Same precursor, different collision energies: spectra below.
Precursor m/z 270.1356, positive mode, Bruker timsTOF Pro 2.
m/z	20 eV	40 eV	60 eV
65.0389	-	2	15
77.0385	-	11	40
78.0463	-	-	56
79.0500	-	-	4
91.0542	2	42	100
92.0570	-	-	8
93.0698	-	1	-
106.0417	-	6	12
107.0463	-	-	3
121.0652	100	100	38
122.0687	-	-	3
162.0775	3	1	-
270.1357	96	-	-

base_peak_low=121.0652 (C8H9O+); base_peak_high=91.0542 (C7H7+)
Adduct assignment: [M+H]+. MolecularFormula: C14H15N5O. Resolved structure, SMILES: COc1cccc(CNc2ncnc3c2cnn3C)c1.
